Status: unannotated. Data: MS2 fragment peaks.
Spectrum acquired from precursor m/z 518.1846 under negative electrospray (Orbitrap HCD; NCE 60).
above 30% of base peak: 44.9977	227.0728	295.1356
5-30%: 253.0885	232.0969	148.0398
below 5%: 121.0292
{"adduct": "[M+HCOO]-", "neutral_mass": "473.1863", "precursor_ion": "C27H25FN5O5-", "fragments": "232.0969 C13H14NO3-; 148.0398 C8H6NO2-; 44.9977 CHO2-", "formula": "C26H24FN5O3", "rdbe": "17", "groups": "amide; benzene ring; piperidine; pyrazole; aryl fluoride", "smiles": "O=C(NCc1ccc2c(c1)OCO2)C1CCCN(c2nccn3nc(-c4ccc(F)cc4)cc23)C1", "name": "N-[(2H-1,3-BENZODIOXOL-5-YL)METHYL]-1-[2-(4-FLUOROPHENYL)PYRAZOLO[1,5-A]PYRAZIN-4-YL]PIPERIDINE-3-CARBOXAMIDE"}
